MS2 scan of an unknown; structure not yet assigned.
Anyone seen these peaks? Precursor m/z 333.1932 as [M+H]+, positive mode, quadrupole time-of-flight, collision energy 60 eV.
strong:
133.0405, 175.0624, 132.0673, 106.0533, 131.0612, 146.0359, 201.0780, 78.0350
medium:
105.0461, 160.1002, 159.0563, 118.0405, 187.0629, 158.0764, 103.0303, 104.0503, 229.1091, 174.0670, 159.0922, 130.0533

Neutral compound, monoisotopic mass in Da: 332.1848. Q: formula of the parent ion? C17H25N4O3+. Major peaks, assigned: 175.0624 C8H7N4O+; 131.0612 C8H7N2+; 106.0533 C6H6N2+. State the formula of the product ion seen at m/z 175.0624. C8H7N4O+. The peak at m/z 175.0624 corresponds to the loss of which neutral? C9H18O2. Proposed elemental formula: C17H24N4O3. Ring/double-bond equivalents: 8. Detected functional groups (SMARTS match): alcohol; pyridine; piperidine. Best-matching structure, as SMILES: CC(C)c1noc(-c2ccnc(N3CCC(OCCO)CC3)c2)n1.
